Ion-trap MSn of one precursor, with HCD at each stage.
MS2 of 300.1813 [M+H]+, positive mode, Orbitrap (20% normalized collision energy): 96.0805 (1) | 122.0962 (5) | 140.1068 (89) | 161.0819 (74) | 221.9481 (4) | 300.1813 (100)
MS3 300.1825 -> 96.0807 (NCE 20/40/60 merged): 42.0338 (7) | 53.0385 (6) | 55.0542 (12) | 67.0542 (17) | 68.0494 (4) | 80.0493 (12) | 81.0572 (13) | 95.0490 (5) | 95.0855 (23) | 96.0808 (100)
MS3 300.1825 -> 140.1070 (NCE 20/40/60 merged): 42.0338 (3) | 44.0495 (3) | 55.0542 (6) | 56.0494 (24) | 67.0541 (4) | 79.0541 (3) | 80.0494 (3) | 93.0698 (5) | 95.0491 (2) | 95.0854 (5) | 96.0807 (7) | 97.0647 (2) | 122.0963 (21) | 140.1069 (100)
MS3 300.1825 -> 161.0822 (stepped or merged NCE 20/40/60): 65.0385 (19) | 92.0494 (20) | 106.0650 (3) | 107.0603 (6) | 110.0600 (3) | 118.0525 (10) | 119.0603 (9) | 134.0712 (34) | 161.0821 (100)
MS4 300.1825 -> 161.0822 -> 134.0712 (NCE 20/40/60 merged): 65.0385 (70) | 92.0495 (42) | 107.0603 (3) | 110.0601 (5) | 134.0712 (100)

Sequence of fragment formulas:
C16H22N5O+ -(C10H12N4O)-> C6H10N+
C16H22N5O+ -(C8H8N4)-> C8H14NO+
C16H22N5O+ -(C8H13NO)-> C8H9N4+ -(CHN)-> C7H8N3+
1. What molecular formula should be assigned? C16H21N5O
2. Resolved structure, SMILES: O=C(CCC1CCNCC1)Nc1ccc(-c2ncn[nH]2)cc1
